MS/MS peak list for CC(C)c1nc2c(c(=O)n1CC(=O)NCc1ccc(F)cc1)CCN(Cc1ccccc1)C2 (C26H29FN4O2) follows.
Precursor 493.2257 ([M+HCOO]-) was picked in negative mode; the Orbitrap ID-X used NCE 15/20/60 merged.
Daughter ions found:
MAJOR (over 30%): 282.1609 [C17H20N3O-],296.1764 [C18H22N3O-],447.2201 [C26H28FN4O2-]
MODERATE (5 to 30%): 44.9976,91.0546 [C7H7-],150.0792 [C8H10N2O-],254.1298 [C15H16N3O-],322.1561 [C19H20N3O2-]
